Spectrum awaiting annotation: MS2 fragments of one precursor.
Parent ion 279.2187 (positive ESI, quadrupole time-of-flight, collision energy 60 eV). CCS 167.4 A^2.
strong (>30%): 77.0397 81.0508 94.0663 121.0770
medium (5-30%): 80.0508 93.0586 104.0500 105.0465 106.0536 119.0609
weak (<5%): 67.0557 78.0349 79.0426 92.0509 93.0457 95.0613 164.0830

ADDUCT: [M+H]+
FORMULA: C15H26N4O
GROUPS: urea; pyrazole
NAME: 3-(2-methylpropyl)-3-(propan-2-yl)-1-(4,5,6,7-tetrahydro-1H-indazol-5-yl)urea
SMILES: CC(C)CN(C(=O)NC1CCc2[nH]ncc2C1)C(C)C
